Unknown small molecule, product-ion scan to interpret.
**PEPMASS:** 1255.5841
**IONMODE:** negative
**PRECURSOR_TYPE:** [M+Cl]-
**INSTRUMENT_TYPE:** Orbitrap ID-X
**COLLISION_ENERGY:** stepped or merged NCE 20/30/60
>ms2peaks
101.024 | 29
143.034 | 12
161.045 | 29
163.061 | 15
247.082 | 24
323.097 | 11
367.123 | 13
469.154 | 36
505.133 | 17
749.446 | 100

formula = C59H96O26
smiles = O=C(OC1OC(COC2OC(CO)C(OC3OC(C)C(O)C(O)C3O)C(O)C2O)C(O)C(O)C1O)C12CCC(C(=C)C)C1C1CCC3C4(C)CCC(OC5OCC(O)C(O)C5OC5OC(C)C(O)C(O)C5O)C(C)(CO)C4CCC3(C)C1(C)CC2
name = Anemoside B4
